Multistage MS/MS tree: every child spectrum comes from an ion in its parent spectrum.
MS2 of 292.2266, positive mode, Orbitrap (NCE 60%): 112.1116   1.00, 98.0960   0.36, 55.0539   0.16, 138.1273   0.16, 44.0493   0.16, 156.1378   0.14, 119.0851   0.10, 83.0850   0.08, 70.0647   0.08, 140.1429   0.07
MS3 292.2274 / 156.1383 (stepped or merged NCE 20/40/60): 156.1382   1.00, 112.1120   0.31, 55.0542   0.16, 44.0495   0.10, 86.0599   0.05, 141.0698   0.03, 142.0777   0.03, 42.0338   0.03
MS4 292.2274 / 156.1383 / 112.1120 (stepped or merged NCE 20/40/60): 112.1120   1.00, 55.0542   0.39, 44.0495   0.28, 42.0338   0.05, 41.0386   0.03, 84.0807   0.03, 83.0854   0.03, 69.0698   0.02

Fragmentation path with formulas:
C18H30NO2+, minus C9H12O gives C9H18NO+, minus C2H4O gives C7H14N+
{"adduct": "[M+H]+", "formula": "C18H29NO2", "smiles": "Cc1cc(C)c(C)c(OCC(O)CN2CCCCC2C)c1", "name": "3-(2-Methyl-1-piperidyl)-1-(2,3,5-trimethylphenoxy)-2-propanol"}
